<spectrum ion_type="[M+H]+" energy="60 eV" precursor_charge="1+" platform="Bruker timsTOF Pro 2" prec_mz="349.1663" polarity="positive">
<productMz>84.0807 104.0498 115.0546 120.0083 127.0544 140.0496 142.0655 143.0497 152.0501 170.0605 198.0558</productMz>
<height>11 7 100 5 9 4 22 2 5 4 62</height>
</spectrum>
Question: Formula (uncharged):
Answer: C20H20N4O2
Question: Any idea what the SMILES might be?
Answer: O=C(c1ccc(-c2ccccc2)[nH]c1=O)N1CCCC(n2cccn2)C1
